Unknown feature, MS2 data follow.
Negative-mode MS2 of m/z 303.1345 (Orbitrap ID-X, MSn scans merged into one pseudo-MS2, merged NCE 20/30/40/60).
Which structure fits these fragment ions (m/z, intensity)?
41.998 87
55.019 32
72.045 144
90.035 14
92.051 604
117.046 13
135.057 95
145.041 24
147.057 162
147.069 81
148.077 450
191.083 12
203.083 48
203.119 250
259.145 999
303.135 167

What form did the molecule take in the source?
[M-H]-
Any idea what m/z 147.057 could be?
C8H7N2O-
Which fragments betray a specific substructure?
41.998 = cyanate
What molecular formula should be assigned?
C16H20N2O4
Calc. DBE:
8
Functional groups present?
carboxylic acid, amide, benzene ring, piperidine
Propose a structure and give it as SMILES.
CCC(=O)Nc1cccc(C(=O)N2CCCC(C(=O)O)C2)c1
